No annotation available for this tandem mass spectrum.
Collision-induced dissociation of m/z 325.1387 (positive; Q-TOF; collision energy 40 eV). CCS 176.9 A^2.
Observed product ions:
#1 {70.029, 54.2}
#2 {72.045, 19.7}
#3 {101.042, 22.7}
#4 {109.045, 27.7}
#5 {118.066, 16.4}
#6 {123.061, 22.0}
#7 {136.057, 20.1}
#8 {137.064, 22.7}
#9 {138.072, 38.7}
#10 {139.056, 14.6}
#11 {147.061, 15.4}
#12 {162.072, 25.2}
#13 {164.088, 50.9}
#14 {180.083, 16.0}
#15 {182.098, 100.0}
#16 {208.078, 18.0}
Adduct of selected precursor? [M+H]+
Molecular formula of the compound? C16H21FN2O2S
Output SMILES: O=C(NC1CCSCC1)N1CCOC(c2ccccc2F)C1
